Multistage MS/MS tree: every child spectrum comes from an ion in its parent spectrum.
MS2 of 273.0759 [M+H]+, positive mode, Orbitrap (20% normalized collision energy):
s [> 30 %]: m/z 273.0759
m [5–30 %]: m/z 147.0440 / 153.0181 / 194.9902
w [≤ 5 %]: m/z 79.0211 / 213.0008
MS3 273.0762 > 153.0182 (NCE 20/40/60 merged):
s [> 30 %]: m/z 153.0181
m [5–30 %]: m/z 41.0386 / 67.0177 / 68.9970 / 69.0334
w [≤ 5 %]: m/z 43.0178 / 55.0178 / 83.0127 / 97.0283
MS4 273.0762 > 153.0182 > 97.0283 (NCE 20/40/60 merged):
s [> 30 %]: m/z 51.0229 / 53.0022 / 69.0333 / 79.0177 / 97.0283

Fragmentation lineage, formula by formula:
C15H13O5+ -(C8H8O)-> C7H5O4+ -(C2O2)-> C5H5O2+
{"formula": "C15H12O5", "np_class": "Shikimates and Phenylpropanoids / Flavonoids / Chalcones", "smiles": "O=C(C=Cc1ccc(O)cc1)c1c(O)cc(O)cc1O", "name": "naringenin chalcone", "reported_from": "Streptomyces venezuelae, Salvia xalapensis and others"}
